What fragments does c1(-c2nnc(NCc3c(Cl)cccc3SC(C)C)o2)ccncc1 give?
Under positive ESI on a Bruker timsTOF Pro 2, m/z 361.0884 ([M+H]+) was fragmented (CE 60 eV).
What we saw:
73.0118 (4) (C3H5S+)
78.0348 (12) (C5H4N+)
79.0427 (58) (C5H5N+)
92.0503 (8)
93.0451 (12)
105.0455 (100)
120.0563 (50) (C6H6N3+)
121.0403 (6)
149.0423 (5) (C9H9S+)
156.9880 (26) (C7H6ClS+)
159.0034 (4) (C7H8ClS+)
171.9991 (4) (C7H7ClNS+)
Ion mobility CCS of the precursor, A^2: 189.5
